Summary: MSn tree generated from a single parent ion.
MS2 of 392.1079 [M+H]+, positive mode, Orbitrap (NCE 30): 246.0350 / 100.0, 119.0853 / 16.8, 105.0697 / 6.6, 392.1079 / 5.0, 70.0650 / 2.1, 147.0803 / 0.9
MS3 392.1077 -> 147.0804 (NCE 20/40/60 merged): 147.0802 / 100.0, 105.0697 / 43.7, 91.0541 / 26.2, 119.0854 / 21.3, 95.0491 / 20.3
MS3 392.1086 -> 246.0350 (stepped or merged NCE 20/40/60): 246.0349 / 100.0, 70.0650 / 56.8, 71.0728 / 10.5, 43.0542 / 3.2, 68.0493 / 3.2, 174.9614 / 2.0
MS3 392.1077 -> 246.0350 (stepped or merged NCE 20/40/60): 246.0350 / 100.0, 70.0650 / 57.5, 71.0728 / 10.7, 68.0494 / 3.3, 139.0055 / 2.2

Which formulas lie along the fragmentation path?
C20H23ClNO3S+ -(C10H12ClNO2S)-> C10H11O+
C20H23ClNO3S+ -(C10H10O)-> C10H13ClNO2S+
C20H23ClNO3S+ -(C10H10O)-> C10H13ClNO2S+
FORMULA	C20H22ClNO3S
SMILES	C(=O)(CCc1ccccc1C)N1CCC(S(=O)(=O)c2ccc(Cl)cc2)C1
